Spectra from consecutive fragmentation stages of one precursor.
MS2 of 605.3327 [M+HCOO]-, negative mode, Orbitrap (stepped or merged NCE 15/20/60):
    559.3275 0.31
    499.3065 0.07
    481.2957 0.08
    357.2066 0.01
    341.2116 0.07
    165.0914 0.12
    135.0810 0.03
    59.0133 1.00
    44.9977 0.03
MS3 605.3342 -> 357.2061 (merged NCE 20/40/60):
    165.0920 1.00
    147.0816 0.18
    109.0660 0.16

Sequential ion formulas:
C33H49O10- -(C11H20O6)-> C22H29O4-
formula	C32H48O8
class	Steroids and steroid derivatives
np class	Terpenoids > Triterpenoids
smiles	CC(=O)OC(C)(C)CCC(=O)C(C)(O)C1C(O)CC2(C)C3CC=C4C(CC(O)C(=O)C4(C)C)C3(C)C(=O)CC12C
name	Dihydrocucurbitacin b
